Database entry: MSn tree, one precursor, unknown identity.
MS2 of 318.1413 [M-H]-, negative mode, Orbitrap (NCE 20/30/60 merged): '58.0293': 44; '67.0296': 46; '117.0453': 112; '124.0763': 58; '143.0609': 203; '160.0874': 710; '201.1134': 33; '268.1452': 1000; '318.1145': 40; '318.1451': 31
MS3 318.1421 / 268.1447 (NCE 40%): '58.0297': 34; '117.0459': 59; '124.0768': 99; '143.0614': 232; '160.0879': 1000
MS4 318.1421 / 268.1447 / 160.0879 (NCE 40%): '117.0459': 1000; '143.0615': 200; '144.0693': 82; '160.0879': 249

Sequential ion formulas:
C17H18F2N3O-, minus CF2 gives C16H18N3O-, minus C7H8O gives C9H10N3-
{"formula": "C17H19F2N3O", "smiles": "CC(NC(=O)CC1C=CCC1)c1nc2ccccc2n1C(F)F"}
